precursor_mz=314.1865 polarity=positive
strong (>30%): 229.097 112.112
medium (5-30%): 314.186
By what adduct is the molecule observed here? [M+H]+. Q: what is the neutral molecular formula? C18H23N3O2. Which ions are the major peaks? 229.097 C13H13N2O2+, 112.112 C7H14N+. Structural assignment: COc1ccc(-c2cc(=O)n(CCN3CCCCC3)cn2)cc1. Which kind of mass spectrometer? Orbitrap ID-X. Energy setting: NCE 30.
